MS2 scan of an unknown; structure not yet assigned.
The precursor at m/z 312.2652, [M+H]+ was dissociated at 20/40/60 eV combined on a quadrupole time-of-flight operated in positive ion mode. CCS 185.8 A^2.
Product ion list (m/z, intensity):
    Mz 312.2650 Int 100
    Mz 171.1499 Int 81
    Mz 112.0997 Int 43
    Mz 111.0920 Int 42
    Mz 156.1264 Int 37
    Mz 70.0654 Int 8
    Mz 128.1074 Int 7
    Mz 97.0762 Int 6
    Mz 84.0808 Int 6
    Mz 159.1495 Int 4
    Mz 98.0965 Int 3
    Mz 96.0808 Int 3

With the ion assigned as [M+H]+, the free molecule has mass 312.2652 - 1.0073 = 311.2579.
Formula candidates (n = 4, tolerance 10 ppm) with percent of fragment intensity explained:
C17H33N3O2 +2.1 ppm, 100%
C10H30FN9O +7.0 ppm, 2%
C12H31F2N7 -9.6 ppm, 0%
C15H32F3N3 +9.9 ppm, 0%
Best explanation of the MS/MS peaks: C17H33N3O2 (+2.1 ppm, RDBE 3).
Proposed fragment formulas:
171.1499 C9H19N2O+, loss of C8H15NO
156.1264 C8H16N2O+, loss of C9H18NO
112.0997 C6H12N2+, loss of C11H22NO2
111.0920 C6H11N2+, loss of C11H23NO2
70.0654 C4H8N+, loss of C13H26N2O2
Putative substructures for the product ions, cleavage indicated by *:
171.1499 *CN1CCN(CCOC)C(C)C1
156.1264 *N1CCN(CCOC)C(C)C1
Confirmed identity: N-cyclohexyl-3-[4-(2-methoxyethyl)-3-methylpiperazin-1-yl]propanamide, C17H33N3O2, COCCN1CCN(CCC(=O)NC2CCCCC2)CC1C
